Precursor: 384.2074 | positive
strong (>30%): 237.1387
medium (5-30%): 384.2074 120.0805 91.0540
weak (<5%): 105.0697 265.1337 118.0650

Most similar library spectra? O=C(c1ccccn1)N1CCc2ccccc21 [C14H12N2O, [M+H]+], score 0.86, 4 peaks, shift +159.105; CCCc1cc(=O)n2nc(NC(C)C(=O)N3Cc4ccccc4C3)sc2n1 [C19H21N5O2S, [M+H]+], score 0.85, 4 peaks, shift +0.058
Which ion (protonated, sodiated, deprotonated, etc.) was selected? [M+H]+
Neutral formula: C25H25N3O
Which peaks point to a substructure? 91.0540 = benzyl/tropylium
Annotated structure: CC(=NN1C(=O)CN(Cc2ccccc2)C1c1ccc(C)cc1)c1ccccc1
Which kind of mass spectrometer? Orbitrap ID-X
Energy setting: 20% (normalized)
